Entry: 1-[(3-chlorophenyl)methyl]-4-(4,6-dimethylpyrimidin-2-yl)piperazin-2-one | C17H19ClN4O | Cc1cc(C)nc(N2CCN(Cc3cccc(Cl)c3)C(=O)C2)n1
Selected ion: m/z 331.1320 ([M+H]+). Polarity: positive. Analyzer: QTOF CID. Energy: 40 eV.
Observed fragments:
data <- data.frame(mz = c(107.061, 123.093, 125.016, 136.088, 138.103, 139.032, 148.088, 150.103, 162.104, 164.119, 168.058, 177.114, 178.122, 246.080),
  int = c(3, 4, 68, 18, 3, 2, 5, 56, 16, 100, 10, 3, 4, 7),
  assignment = c("C6H7N2+", NA, "C7H6Cl+", "C7H10N3+", "C7H12N3+", "C8H8Cl+", "C8H10N3+", "C8H12N3+", NA, "C9H14N3+", "C9H11ClN+", "C9H13N4+", NA, NA))
CCS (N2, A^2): 171.8
